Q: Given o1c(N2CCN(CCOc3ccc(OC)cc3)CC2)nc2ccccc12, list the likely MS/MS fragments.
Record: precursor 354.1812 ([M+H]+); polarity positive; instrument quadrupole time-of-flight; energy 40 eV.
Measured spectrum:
# m/z (Th)	abundance	label
161.0714	100	C9H9N2O+
135.0558	99	C7H7N2O+
187.0868	42	C11H11N2O+
134.0477	22	C7H6N2O+
151.0757	21	C9H11O2+
96.0811	20	C6H10N+
148.0633	18	C8H8N2O+
230.1284	15	C13H16N3O+
201.0901	14	C13H13O2+
70.0655	11	C4H8N+
120.0450	10	C7H6NO+
68.0498	9	C4H6N+
194.1177	9	C11H16NO2+
160.0641	9	C9H8N2O+
220.1329	8	C13H18NO2+
123.0448	8	C7H7O2+
354.1816	7	C20H24N3O3+
134.0607	7	C8H8NO+
119.0493	7	C8H7O+
Ion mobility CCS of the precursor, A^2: 190.3
